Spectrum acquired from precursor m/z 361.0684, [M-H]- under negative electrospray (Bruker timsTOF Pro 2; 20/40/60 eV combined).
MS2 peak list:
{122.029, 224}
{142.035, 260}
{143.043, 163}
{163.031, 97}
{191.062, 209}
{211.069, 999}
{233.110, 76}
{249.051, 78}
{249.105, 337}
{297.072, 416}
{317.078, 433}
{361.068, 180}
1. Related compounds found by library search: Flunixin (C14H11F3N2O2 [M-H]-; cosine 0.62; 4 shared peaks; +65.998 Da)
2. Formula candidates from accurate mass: C14H16F2N2O5S (+2.4 ppm), C15H15FN6S2 (-7.4 ppm), C19H16F2O3S (-8.7 ppm), C12H10N8O6 (+9.2 ppm); 138 CHNOPSFCl formulas within 10 ppm
3. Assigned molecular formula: C14H16F2N2O5S
4. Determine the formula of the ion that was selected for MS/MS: C14H15F2N2O5S-
5. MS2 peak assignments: 317.078 C13H15F2N2O3S-, 297.072 C13H14FN2O3S-, 249.051 C9H11F2N2O2S-, 211.069 C10H9F2N2O-, 191.062 C10H8FN2O-, 143.043 C6H5F2N2-, 122.029 C3H8NO2S-
6. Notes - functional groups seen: carboxylic acid, amide, aniline nitrogen, sulfonamide, benzene ring, aryl fluoride
7. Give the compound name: 1-{[2,4-difluoro-5-(propane-1-sulfonamido)phenyl]carbamoyl}cyclopropane-1-carboxylic acid
8. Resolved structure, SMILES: CCCS(=O)(=O)Nc1cc(NC(=O)C2(C(=O)O)CC2)c(F)cc1F
